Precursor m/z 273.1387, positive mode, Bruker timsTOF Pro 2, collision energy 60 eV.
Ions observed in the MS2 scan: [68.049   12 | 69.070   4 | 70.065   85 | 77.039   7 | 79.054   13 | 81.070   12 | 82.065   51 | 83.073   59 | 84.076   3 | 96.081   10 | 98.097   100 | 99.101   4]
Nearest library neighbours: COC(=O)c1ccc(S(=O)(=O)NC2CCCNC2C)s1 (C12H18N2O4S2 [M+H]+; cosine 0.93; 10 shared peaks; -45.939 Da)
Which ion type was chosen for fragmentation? [M+H]+
Which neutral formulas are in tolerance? C6H15F3N8O (-2.5 ppm), C11H20N4O2S (+2.7 ppm), C18H21Cl (-6.4 ppm), C12H21N2O3P (+9.0 ppm); 17 CHNOPSFCl formulas within 10 ppm
What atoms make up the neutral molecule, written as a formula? C11H20N4O2S
Structure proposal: Cc1cnn(C)c1S(=O)(=O)NC1CCCNC1C
